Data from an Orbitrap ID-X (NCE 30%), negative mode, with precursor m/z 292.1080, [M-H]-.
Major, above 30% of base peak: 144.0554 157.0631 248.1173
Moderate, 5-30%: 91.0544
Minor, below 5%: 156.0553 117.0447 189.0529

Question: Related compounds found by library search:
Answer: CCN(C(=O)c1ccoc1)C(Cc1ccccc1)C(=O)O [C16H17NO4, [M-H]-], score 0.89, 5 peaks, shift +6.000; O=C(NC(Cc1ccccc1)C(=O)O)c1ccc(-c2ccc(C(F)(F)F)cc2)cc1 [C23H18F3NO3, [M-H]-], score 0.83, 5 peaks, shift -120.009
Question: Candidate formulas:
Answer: C12H15F4N3O (+0.5 ppm), C10H12FN9O (+1.3 ppm), C9H19N5O4S (-1.7 ppm), C10H20FN5S2 (+2.9 ppm), C17H15N3O2 (-3.9 ppm); 13 CHNOPSFCl formulas within 5 ppm
Question: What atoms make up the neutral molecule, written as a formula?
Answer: C17H15N3O2
Question: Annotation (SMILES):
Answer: O=C(O)C(Cc1ccccc1)Nc1ncnc2ccccc12
